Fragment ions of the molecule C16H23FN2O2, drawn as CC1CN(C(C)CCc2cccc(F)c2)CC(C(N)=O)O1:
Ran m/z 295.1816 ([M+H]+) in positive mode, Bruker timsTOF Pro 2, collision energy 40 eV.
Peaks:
strong (>30%): 100.0764 109.0455
medium (5-30%): 70.0655 72.0809
weak (<5%): 82.0653 83.0292 128.0712 145.0982
